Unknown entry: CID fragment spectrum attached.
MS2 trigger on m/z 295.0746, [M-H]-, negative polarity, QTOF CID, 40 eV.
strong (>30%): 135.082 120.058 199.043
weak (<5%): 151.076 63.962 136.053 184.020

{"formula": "C13H16N2O4S", "rdbe": "7", "groups": "methoxy; aniline nitrogen; sulfonamide; benzene ring", "smiles": "COc1c(C)cc(C)cc1S(=O)(=O)Nc1cnoc1C", "name": "2-methoxy-3,5-dimethyl-N-(5-methyl-1,2-oxazol-4-yl)benzene-1-sulfonamide"}
